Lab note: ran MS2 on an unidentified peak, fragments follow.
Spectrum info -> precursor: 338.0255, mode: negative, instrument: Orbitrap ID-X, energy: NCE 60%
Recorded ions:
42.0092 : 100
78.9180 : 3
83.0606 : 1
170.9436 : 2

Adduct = [M-H]-
Neutral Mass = 339.0331
Precursor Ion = C12H13BrN5O2-
Formula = C12H14BrN5O2
Rdbe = 8
Groups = amide; benzene ring; aryl bromide
Smiles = n1nnc(NC(=O)COc2ccc(Br)cc2)n1CCC
